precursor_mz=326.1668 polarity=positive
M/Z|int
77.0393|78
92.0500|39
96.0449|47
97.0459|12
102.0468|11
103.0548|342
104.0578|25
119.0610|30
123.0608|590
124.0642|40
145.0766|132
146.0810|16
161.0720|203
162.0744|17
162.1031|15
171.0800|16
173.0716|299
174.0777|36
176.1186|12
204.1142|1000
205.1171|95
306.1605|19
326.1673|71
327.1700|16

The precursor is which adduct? [M+H]+. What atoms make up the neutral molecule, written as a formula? C19H20FN3O. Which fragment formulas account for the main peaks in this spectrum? 204.1142 C11H14N3O+, 173.0716 C10H9N2O+, 123.0608 C8H8F+. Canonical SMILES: Cc1cccn2c(=O)cc(CN(C)C(C)c3ccc(F)cc3)nc12. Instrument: Bruker timsTOF Pro 2. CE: 20/40/60 eV combined. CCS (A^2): 173.8.
